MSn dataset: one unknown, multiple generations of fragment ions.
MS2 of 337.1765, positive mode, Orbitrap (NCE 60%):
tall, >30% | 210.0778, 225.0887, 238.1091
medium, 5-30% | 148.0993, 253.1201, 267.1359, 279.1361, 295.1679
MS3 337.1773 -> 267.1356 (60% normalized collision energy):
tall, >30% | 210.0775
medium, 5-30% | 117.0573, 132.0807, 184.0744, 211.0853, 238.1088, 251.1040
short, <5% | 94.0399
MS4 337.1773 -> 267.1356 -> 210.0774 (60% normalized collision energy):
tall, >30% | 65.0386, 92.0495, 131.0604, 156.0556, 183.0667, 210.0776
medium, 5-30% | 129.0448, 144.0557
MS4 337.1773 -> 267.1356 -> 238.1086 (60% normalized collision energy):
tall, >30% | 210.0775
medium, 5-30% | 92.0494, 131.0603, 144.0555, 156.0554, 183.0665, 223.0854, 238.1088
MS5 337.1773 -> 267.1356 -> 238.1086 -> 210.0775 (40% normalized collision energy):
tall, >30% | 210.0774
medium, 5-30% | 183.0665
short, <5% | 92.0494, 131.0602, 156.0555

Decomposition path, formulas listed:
C18H21N6O+ -(C4H6O)-> C14H15N6+ -(C3H7N)-> C11H8N5+
C18H21N6O+ -(C4H6O)-> C14H15N6+ -(CH3N)-> C13H12N5+ -(C2H4)-> C11H8N5+
Adduct: [M+H]+
Formula: C18H20N6O
Smiles: CCn1cnc2c(Nc3ccc(N(C(C)=O)C4CC4)cc3)ncnc21
